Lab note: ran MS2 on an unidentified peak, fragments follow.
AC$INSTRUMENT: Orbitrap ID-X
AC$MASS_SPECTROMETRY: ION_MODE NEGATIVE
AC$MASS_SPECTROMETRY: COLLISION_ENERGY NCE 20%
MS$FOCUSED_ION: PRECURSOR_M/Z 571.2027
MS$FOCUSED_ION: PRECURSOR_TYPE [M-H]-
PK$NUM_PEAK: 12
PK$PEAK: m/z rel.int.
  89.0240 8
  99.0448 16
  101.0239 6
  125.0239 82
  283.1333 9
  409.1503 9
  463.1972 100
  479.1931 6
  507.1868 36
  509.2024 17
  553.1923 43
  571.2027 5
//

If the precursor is [M-H]-, then M = 571.2027 + 1.0073 = 572.2100 Da.
Against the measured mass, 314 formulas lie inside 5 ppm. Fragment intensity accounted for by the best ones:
C24H32N10O3S2 -0.1 ppm, 100%
C20H29FN10O9 -0.6 ppm, 100%
C32H38Cl2O5 +0.6 ppm, 100%
C26H36O14 -0.9 ppm, 100%
Tie-break: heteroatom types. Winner C26H36O14 (-0.9 ppm, RDBE 9); runner-up C32H38Cl2O5 needs more element kinds.
Assigned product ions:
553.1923 C26H33O13-, loss of water (H2O)
509.2024 C25H33O11-, loss of CH2O3
507.1868 C25H31O11-, loss of CH4O3
463.1972 C24H31O9-, loss of C2H4O5
409.1503 C20H25O9-, loss of an anhydrohexose (C6H10O5)
125.0239 C6H5O3-, loss of C20H30O11
99.0448 C5H7O2-, loss of C21H28O12
Bond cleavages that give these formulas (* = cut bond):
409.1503 *OC1C=C(C)C2CC3OC(=O)C(O)C4(O)C(=C)C(O)C5(O)OCC34C5C2(C)C1O
Classify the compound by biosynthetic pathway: Terpenoids; Triterpenoids; Quassinoids
Which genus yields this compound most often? Eurycoma
This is Eurycomanol 2-O- (C26H36O14): C=C1C(O)C2(O)OCC34C(CC5C(C)=CC(OC6OC(CO)C(O)C(O)C6O)C(O)C5(C)C23)OC(=O)C(O)C14O
